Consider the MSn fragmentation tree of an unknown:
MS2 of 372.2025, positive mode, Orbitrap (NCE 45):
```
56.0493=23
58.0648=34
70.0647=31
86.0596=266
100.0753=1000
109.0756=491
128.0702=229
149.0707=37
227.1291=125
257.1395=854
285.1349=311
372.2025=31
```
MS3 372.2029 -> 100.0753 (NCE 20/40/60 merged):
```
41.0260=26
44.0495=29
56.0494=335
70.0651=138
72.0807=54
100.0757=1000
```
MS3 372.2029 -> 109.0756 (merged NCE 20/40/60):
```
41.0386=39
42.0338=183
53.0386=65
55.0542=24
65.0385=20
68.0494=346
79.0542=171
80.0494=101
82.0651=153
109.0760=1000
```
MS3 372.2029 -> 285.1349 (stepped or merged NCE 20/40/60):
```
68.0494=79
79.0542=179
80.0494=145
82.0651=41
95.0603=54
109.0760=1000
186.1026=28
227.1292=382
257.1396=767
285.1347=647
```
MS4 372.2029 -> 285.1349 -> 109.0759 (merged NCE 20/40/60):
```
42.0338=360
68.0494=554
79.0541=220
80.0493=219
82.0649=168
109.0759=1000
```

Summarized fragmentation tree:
C19H26N5O3+ -(C14H16N4O2)-> C5H10NO+
C19H26N5O3+ -(C4H9NO)-> C15H17N4O2+
ADDUCT	[M+H]+
FORMULA	C19H25N5O3
SMILES	Cc1cc(C)n(-c2nc3c(c(=O)n2CC(=O)N2CCOCC2)CCCC3)n1
